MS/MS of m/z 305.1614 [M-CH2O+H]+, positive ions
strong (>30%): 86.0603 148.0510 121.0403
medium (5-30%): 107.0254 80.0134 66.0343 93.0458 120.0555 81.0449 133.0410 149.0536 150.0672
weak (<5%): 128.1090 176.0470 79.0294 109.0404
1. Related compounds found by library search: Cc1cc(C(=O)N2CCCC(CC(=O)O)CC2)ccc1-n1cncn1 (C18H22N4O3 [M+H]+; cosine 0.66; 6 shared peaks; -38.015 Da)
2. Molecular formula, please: C16H22N4O4
3. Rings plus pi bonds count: 8
4. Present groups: amide; imide
5. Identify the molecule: 3-(2,5-dioxopyrrolidin-1-yl)-N-[1-(5-methyl-1,2,4-oxadiazol-3-yl)cyclohexyl]propanamide
6. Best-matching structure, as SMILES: Cc1nc(C2(NC(=O)CCN3C(=O)CCC3=O)CCCCC2)no1
7. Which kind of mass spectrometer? Bruker timsTOF Pro 2
8. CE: 60 eV
9. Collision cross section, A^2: 181.9
